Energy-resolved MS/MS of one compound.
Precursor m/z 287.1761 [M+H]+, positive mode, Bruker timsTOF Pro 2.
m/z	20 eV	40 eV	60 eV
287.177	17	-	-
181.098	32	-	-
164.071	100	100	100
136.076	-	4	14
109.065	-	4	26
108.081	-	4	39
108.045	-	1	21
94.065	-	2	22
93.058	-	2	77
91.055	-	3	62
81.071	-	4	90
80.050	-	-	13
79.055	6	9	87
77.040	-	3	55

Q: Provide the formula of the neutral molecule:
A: C17H22N2O2
Q: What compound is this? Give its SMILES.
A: CCc1nc(O)c(C(=O)N2CC=CC23CCCC3)cc1C
